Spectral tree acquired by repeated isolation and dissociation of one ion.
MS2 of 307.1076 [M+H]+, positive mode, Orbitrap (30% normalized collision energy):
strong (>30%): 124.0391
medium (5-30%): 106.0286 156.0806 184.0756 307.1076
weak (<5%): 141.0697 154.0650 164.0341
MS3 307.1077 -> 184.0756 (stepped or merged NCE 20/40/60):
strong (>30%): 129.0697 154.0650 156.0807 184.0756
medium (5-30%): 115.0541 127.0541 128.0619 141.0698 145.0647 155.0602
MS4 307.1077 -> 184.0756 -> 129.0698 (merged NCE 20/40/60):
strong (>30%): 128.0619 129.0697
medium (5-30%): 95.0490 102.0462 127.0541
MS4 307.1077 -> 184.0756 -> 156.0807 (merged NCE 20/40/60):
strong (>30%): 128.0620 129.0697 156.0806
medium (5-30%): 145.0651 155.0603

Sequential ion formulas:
C18H15N2O3+ -(C6H5NO2)-> C12H10NO+ -(C2HNO)-> C10H9+
C18H15N2O3+ -(C6H5NO2)-> C12H10NO+ -(CO)-> C11H10N+
What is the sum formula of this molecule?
C18H14N2O3
SMILES:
O=C(COC(=O)c1cccnc1)Nc1ccc2ccccc2c1
